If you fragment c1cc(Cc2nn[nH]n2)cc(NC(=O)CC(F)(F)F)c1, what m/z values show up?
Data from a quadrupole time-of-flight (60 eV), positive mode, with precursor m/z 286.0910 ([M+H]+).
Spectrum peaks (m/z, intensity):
ions = [
    (77.0392, 100),
    (106.0655, 82, "C7H8N+"),
    (79.0549, 49),
    (111.0055, 31, "C3H2F3O+"),
    (132.0450, 17, "C8H6NO+"),
    (104.0500, 16, "C7H6N+"),
    (116.0497, 15, "C8H6N+"),
    (83.0108, 15, "C2H2F3+"),
    (89.0392, 14),
    (90.9991, 12, "C3HF2O+"),
    (107.0502, 8),
    (93.0576, 7),
    (216.0645, 6, "C10H9F3NO+"),
    (131.0612, 6),
    (78.0347, 5),
    (80.0500, 4)
]
Collision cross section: 160.3
